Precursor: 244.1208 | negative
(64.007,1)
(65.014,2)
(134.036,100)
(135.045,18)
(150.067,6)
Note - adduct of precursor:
[M-H]-
What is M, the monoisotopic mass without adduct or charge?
245.1277
Candidate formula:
C12H15N5O
What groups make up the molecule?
amide; pyrazole
Any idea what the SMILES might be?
Cc1cnc(C(=O)Nc2cc(C(C)C)n[nH]2)cn1
What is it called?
5-methyl-N-[3-(propan-2-yl)-1H-pyrazol-5-yl]pyrazine-2-carboxamide
Which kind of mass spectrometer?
Bruker timsTOF Pro 2
Which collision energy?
60 eV
Collision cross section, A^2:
162.7
